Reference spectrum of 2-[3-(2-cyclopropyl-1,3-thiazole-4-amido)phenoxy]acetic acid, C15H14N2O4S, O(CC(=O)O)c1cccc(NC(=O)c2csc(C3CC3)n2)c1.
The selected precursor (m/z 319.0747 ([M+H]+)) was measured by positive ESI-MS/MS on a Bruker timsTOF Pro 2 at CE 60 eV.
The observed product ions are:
high (> 30 %) at m/z 80.0501 [C5H6N+]	97.0113	124.0219 [C6H6NS+]	152.0172 [C7H6NOS+].
mid (5–30 %) at m/z 83.9906 [C3H2NS+]	84.0034	84.9750	92.0499 [C6H6N+].
Ion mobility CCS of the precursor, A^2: 170.2
